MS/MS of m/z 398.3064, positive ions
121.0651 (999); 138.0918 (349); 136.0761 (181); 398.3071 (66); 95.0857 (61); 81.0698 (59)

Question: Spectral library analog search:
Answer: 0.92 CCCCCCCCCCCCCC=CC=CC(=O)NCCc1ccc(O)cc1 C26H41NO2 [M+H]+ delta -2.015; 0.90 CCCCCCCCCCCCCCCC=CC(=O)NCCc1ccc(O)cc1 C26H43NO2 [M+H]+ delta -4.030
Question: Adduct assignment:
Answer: [M+H]+
Question: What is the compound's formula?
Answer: C26H39NO2
Question: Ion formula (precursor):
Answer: C26H40NO2+
Question: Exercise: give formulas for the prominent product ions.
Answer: 138.0918 C8H12NO+; 136.0761 C8H10NO+; 121.0651 C8H9O+
Question: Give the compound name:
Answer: FZ9FWW7N2Q
Question: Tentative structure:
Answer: C(=CCC=CCC=CCCCCCCCC(=O)NCc1cccc(OC)c1)CC
Question: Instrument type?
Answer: Orbitrap ID-X
Question: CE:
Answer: NCE 20%
